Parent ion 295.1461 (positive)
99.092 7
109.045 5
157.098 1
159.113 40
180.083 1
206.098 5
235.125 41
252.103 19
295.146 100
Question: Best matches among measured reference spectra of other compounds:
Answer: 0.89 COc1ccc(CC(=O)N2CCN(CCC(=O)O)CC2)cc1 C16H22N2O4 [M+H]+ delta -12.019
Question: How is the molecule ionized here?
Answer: [M+H]+
Question: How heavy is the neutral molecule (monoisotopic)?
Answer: 294.1380
Question: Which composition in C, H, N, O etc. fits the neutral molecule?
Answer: C15H19FN2O3
Question: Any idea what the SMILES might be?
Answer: O=C(O)CCN1CCN(C(=O)Cc2ccccc2F)CC1
Question: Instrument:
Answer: Bruker timsTOF Pro 2
Question: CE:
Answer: 20 eV
Question: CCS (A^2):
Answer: 167.7
